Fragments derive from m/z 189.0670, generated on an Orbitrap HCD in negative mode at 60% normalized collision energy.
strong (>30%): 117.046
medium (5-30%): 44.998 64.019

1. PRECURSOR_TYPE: [M-H]-
2. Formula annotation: C10H10N2O2
3. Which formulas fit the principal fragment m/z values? 117.046 C7H5N2-, 44.998 CHO2-
4. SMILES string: C(C)(C(=O)O)n1cnc2ccccc21
